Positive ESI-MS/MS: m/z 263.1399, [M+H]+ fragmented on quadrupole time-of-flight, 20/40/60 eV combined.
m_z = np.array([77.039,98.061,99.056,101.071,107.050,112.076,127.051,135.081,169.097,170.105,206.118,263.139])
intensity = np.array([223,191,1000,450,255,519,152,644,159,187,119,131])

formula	C14H18N2O3
groups	amide; lactam; benzene ring; piperazine
smiles	C1(=O)CN(C(=O)C(CC)Oc2ccccc2)CCN1
name	4-(2-phenoxybutanoyl)piperazin-2-one
